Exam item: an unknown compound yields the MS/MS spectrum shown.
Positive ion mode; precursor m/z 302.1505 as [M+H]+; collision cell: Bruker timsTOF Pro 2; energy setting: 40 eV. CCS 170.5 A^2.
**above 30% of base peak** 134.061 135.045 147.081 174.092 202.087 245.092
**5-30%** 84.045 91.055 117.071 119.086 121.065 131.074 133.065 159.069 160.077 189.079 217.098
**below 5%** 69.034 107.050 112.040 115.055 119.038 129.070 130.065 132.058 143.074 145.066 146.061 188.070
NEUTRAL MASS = 301.1426
PRECURSOR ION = C16H20N3O3+
FRAGMENTS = 245.092 C13H13N2O3+; 202.087 C12H12NO2+; 174.092 C11H12NO+; 160.077 C10H10NO+; 134.061 C8H8NO+
FORMULA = C16H19N3O3
RDBE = 9
SMILES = COc1ccc(-c2nc(CCNC(=O)N3CCC3)co2)cc1
